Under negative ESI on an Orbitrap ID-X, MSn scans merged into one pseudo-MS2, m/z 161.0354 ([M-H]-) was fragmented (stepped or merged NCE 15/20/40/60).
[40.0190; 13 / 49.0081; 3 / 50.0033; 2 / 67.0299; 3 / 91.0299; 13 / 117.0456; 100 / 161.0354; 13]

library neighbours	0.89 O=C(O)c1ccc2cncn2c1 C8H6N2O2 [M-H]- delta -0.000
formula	C8H6N2O2
fragments	117.0456 C7H5N2-
groups	carboxylic acid, pyridine, imidazole
smiles	O=C(O)c1ccc2nccn2c1
